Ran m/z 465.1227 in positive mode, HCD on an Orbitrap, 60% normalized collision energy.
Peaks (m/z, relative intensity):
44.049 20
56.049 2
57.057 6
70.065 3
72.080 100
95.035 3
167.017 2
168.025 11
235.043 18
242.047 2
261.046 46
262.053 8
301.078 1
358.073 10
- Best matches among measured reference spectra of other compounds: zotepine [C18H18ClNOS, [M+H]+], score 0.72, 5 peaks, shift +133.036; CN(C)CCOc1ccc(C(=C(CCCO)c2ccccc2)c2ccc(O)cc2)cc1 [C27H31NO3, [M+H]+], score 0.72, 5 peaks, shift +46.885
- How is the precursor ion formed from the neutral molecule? [M+H]+
- Possible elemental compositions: C21H28ClF2O3PS (+0.2 ppm), C18H18ClF5N6O (+0.7 ppm), C18H20F4N4O4S (+2.8 ppm); 184 CHNOPSFCl formulas within 5 ppm
- Elemental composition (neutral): C18H18ClF5N6O
- For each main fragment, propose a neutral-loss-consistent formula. 262.053 C11H6F2N5O+, 72.080 C4H10N+, 70.065 C4H8N+, 57.057 C3H7N+, 44.049 C2H6N+
- Rings/DBs: 10
- Give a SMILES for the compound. CNCCCOc1cc(F)c(-c2c(Cl)nc3ncnn3c2NC(C)C(F)(F)F)c(F)c1
- Compound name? Cevipabulin
